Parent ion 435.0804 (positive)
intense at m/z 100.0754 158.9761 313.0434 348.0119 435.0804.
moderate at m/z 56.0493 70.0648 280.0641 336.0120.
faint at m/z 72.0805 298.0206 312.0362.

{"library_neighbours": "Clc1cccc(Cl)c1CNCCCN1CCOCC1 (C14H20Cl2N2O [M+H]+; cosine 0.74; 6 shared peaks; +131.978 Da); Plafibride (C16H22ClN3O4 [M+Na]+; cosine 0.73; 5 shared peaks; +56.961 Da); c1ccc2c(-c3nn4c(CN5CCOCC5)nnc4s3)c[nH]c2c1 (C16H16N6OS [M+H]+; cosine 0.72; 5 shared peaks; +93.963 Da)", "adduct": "[M+H]+", "neutral_mass": "434.0735", "formula": "C20H20Cl2N4OS", "precursor_ion": "C20H21Cl2N4OS+", "fragments": "348.0119 C16H12Cl2N3S+, 158.9761 C7H5Cl2+, 100.0754 C5H10NO+, 70.0648 C4H8N+, 56.0493 C3H6N+", "neutral_losses": "C4H9NO (morpholine) to 348.0119", "smiles": "Clc1cccc(Cl)c1CSc1nnc(CN2CCOCC2)n1-c1ccccc1", "instrument": "Orbitrap ID-X", "collision_energy": "stepped or merged NCE 20/30/60"}
